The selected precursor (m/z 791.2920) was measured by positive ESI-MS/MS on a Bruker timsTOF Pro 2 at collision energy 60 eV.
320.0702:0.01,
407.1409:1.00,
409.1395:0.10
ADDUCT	[2M+Na]+
NEUTRAL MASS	384.1508
FORMULA	C21H24N2O3S
